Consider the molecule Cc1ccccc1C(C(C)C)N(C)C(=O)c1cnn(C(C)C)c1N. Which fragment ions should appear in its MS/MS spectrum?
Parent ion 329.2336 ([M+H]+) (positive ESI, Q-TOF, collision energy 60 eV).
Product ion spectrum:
strong (>30%): 105.070
medium (5-30%): 77.040 79.055 103.055 110.035
weak (<5%): 91.055 119.086
